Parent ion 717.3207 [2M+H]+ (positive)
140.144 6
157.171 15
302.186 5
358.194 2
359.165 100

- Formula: C16H26N2O5S
- Assign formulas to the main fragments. 157.171 C9H21N2+, 140.144 C9H18N+
- Propose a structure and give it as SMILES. CCCCN1CCC(NS(=O)(=O)c2c(C)oc(C)c2C(=O)O)CC1
- Instrument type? Bruker timsTOF Pro 2
- CE: 20/40/60 eV combined
- CCS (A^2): 255.5
